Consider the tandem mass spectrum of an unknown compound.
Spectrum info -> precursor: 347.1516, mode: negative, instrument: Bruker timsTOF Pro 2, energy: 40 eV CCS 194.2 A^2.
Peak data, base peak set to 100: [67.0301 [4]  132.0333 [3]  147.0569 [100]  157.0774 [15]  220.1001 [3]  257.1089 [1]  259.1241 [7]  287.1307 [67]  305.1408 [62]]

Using [M-H]-, the arithmetic 347.1516 + 1.0073 gives 348.1589 Da for M.
Considering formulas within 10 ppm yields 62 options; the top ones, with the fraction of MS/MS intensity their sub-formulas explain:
C20H20N4O2 +0.7 ppm, 100%
C10H18F2N10O2 +1.9 ppm, 100%
C17H21FN4O3 -2.6 ppm, 100%
C13H17FN10O +5.2 ppm, 100%
Rather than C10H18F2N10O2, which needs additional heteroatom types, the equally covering C20H20N4O2 is selected (+0.7 ppm, RDBE 13).
Subformula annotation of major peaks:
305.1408 C18H17N4O-, loss of ketene (C2H2O)
287.1307 C18H15N4-, loss of C2H4O2
220.1001 C15H12N2-, loss of C5H7N2O2
157.0774 C10H9N2-, loss of C10H10N2O2
147.0569 C8H7N2O-, loss of C12H12N2O
67.0301 C3H3N2-, loss of C17H16N2O2
Pretty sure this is N-(2-acetamido-5-methylphenyl)-4-[(1H-pyrazol-1-yl)methyl]benzamide, C20H20N4O2, SMILES c1cc(Cn2cccn2)ccc1C(=O)Nc1cc(C)ccc1NC(C)=O.
